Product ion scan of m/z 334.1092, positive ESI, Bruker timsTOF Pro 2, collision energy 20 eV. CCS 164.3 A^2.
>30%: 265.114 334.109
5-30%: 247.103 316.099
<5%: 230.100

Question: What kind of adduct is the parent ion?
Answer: [M+H]+
Question: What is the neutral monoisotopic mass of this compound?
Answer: 333.1010
Question: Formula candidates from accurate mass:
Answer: C17H16FNO5 (+2.0 ppm), C15H18F3NO2S (+2.7 ppm), C15H21F2NOS2 (-4.0 ppm); 70 CHNOPSFCl formulas within 10 ppm
Question: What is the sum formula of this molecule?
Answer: C15H18F3NO2S
Question: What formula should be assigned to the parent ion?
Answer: C15H19F3NO2S+
Question: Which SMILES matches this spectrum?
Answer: O=S(c1ccccc1N1CC2CCC(O)CC2C1)C(F)(F)F
